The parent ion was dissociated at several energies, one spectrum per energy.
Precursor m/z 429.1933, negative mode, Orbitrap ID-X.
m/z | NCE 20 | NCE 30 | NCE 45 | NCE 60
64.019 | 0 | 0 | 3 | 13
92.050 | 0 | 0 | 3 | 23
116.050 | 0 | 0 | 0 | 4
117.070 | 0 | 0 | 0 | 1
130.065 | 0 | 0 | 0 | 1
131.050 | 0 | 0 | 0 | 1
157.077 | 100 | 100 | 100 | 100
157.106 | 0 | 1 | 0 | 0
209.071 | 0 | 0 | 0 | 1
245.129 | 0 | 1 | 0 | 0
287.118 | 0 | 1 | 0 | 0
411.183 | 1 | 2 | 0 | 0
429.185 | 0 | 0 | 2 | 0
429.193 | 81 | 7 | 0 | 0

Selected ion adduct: [M-H]-
Neutral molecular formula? C25H26N4O3
Write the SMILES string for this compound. OC(=C1C(=O)C(=O)N(CCN(C)C)C1c1ccccc1)c1cnn(-c2ccccc2)c1C
